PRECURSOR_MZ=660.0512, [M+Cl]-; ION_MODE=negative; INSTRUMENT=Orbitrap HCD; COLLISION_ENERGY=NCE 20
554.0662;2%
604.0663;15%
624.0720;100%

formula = C26H17ClF9N3O3
precursor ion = C26H17Cl2F9N3O3-
fragments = 624.0720 C26H16ClF9N3O3-; 604.0663 C26H15ClF8N3O3-
class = Benzenoids > Naphthalenes > Naphthalenecarboxylic acids and derivatives
smiles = O=C(CNC(=O)c1ccc(C2=NOC(c3cc(Cl)cc(C(F)(F)F)c3)(C(F)(F)F)C2)c2ccccc12)NCC(F)(F)F
name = Afoxolaner
